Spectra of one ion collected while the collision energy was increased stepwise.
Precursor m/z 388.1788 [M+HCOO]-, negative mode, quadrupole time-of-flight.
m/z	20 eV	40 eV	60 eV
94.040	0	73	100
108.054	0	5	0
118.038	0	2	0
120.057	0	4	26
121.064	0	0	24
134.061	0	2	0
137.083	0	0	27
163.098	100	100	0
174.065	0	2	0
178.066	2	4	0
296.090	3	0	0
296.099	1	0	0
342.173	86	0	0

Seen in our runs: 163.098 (C8H11N4-) tops the low-energy scan, 94.040 (C4H4N3-) tops the high-energy scan.
FORMULA: C18H22FN5O
SMILES: Cc1ccc(C(C)NC(=O)N2CCN(c3cccnn3)CC2)cc1F
